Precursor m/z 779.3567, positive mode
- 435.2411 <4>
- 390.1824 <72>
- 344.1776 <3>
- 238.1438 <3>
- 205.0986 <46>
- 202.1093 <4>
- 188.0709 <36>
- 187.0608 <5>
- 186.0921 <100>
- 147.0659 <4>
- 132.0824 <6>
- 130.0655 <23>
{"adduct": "[2M+H]+", "formula": "C23H23N3O3", "fragments": "390.1824 C23H24N3O3+; 205.0986 C11H13N2O2+; 188.0709 C11H10NO2+; 186.0921 C12H12NO+; 132.0824 C9H10N+; 130.0655 C9H8N+", "diagnostic_ions": "130.0655 = indolylmethyl (quinolinium)", "rdbe": "14", "smiles": "O=C(CCCc1c[nH]c2ccccc12)NC(Cc1c[nH]c2ccccc12)C(=O)O", "instrument": "Bruker timsTOF Pro 2", "collision_energy": "stepped 20/40/60 eV", "ccs": "271.6"}
